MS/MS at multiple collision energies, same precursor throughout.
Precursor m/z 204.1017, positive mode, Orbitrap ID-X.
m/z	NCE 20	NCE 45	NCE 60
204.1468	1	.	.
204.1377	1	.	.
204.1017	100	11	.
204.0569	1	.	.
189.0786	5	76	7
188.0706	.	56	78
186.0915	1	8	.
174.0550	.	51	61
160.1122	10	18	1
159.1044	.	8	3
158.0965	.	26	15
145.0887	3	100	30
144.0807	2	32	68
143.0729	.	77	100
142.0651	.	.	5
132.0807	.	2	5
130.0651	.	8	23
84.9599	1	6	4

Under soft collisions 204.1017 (C12H14NO2+) leads; under hard collisions 143.0729 (C10H9N+) leads.
Adduct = [M+H]+
Fragments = 189.0786 C11H11NO2+; 188.0706 C11H10NO2+; 174.0550 C10H8NO2+; 160.1122 C11H14N+; 158.0965 C11H12N+; 145.0887 C10H11N+; 144.0807 C10H10N+; 143.0729 C10H9N+
Formula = C12H13NO2
Smiles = CC1=Nc2cccc(C(=O)O)c2C1(C)C
